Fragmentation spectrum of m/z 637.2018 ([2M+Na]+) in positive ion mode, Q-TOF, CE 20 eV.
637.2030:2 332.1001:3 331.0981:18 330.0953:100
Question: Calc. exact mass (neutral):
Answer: 307.1056
Question: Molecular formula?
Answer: C15H17NO6
Question: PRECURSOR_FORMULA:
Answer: C30H34N2NaO12+
